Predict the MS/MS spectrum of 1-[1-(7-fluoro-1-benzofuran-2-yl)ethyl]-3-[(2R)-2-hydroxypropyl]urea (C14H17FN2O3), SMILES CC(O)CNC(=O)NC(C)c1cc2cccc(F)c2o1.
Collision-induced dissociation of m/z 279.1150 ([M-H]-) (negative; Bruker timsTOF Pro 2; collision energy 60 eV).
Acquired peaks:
89.039  100; 137.043  47; 137.040  47; 97.040  41; 178.062  40; 135.024  26; 125.041  25; 153.067  14; 162.037  12; 178.067  9
Collision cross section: 171.0
